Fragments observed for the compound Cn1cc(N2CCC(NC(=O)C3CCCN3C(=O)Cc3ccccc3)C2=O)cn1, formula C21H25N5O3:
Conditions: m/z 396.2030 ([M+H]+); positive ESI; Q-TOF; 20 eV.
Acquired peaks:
{"mz_array": [70.0655, 188.1073, 216.1025, 278.1607, 378.1933, 396.2034], "intensity_array": [15, 100, 75, 5, 6, 15]}
CCS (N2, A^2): 192.8
